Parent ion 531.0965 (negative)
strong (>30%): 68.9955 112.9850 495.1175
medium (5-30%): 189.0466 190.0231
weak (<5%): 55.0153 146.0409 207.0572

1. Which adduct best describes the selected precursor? [M+Cl]-
2. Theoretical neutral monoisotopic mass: 496.1271
3. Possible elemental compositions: C24H16F4N6O2 (0.0 ppm), C29H21FN2O3S (+2.8 ppm), C14H26ClF5N2O9 (+4.8 ppm); 240 CHNOPSFCl formulas within 5 ppm
4. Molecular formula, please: C24H16F4N6O2
5. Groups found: amide; nitrile; benzene ring; pyridine; pyrazole; trifluoromethyl; aryl fluoride
6. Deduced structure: C(=O)(Nc1c(C(F)(F)F)nn(Cc2ccc(C#N)cc2)c1C)c1cc(C(N)=O)nc2cc(F)ccc12
7. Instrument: Orbitrap ID-X, MSn scans merged into one pseudo-MS2
8. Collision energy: stepped or merged NCE 15/20/40/60
